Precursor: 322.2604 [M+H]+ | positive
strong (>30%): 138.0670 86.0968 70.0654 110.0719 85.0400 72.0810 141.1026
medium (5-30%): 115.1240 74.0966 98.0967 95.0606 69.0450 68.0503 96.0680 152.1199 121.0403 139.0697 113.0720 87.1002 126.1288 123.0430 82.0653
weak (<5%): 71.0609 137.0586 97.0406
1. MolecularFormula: C17H31N5O
2. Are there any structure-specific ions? 70.0654 = pyrrolinium (proline/pyrrolidine immonium)
3. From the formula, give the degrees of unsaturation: 5
4. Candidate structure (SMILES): CCN(CC)C1CCN(C(=O)Nc2c(C)nn(C(C)C)c2C)C1
5. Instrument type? Bruker timsTOF Pro 2
6. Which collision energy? 60 eV
7. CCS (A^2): 182.5
